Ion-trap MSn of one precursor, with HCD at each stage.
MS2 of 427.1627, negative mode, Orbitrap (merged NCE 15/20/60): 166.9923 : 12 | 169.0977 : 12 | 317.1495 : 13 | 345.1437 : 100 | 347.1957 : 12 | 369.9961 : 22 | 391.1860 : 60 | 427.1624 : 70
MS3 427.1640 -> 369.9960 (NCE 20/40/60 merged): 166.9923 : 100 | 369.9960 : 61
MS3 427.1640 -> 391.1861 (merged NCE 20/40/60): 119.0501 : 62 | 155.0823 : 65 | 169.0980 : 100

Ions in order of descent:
C20H28ClN2O6- -(ClH)-> C20H27N2O6-
Question: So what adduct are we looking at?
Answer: [M+Cl]-
Question: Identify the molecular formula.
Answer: C20H28N2O6
Question: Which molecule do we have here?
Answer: JPM-OEt
Question: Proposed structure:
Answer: CCOC(=O)C1OC1C(=O)NC(CC(C)C)C(=O)NCCc1ccc(O)cc1
